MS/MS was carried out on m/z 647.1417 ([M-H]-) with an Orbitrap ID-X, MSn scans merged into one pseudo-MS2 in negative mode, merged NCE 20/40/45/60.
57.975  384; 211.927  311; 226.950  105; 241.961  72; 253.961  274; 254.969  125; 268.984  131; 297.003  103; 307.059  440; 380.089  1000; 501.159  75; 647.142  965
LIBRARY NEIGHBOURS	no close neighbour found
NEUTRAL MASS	648.1511
FORMULA	C29H34Cl2N6O3S2
FRAGMENTS	226.950 C8H4ClN2S2-; 211.927 C7HClN2S2-
SMILES	C1CCCCC1N1CCN(c2sc(NC(=O)c3cnc(N4CCC(C(=O)O)CC4)c(Cl)c3)nc2-c2cc(Cl)cs2)CC1
NAME	Avatrombopag
